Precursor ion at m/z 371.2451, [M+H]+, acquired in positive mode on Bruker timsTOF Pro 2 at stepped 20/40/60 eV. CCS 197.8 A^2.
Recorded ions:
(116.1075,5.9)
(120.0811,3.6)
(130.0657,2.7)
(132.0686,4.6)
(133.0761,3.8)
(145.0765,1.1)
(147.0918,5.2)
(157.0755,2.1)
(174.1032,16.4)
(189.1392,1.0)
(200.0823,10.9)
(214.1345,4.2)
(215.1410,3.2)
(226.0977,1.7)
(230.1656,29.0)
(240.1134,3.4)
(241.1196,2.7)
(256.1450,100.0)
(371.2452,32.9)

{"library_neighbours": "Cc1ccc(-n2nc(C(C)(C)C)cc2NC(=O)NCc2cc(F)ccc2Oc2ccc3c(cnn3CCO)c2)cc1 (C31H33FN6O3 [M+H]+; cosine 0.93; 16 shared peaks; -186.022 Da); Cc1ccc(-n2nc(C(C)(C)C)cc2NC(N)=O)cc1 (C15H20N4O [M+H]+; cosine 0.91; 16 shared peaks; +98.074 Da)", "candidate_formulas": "C21H30N4O2 (+2.6 ppm), C15H32F2N4O4 (-3.6 ppm), C18H34N4O2S (-6.5 ppm), C14H27FN10O (+6.7 ppm); 36 CHNOPSFCl formulas within 10 ppm", "formula": "C21H30N4O2", "fragments": "256.1450 C15H18N3O+; 230.1656 C14H20N3+; 174.1032 C10H12N3+", "groups": "alcohol; urea; benzene ring; pyrazole", "smiles": "Cc1ccccc1-n1nc(C(C)(C)C)cc1NC(=O)NCC1CCC(O)C1"}
